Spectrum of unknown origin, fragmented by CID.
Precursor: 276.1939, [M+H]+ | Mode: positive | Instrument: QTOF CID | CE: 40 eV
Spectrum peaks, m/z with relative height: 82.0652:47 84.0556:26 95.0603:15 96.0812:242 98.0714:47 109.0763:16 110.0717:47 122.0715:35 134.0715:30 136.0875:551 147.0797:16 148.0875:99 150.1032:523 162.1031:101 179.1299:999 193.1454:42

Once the [M+H]+ adduct is accounted for, M = 276.1939 - 1.0073 = 275.1866 Da.
10 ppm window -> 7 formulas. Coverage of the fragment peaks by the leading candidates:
C10H22FN7O -1.3 ppm, 16%
C13H21N7 +2.8 ppm, 99%
C12H26ClN5 -3.8 ppm, 13%
C10H25N7S -9.4 ppm, 15%
The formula C13H21N7 best accounts for the observed fragments, at +2.8 ppm and RDBE 7.
Peak-by-peak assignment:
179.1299 C9H15N4+, loss of C4H7N3
162.1031 C9H12N3+, loss of C4H10N4
150.1032 C8H12N3+, loss of C5H10N4
148.0875 C8H10N3+, loss of C5H12N4
136.0875 C7H10N3+, loss of C6H12N4
110.0717 C5H8N3+, loss of C8H14N4
98.0714 C4H8N3+, loss of C9H14N4
96.0812 C6H10N+, loss of C7H12N6
82.0652 C5H8N+, loss of C8H14N6
Matched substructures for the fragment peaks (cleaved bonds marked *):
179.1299 *CN1CCCCC1c1n[nH]c(C)n1
150.1032 *CCCCC(*)c1n[nH]c(C)n1
148.0875 *CCCCC(*)c1n[nH]c(C)n1
136.0875 *CCCC(*)c1n[nH]c(C)n1
Formula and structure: C13H21N7; CCn1ncnc1CN1CCCCC1c1n[nH]c(C)n1
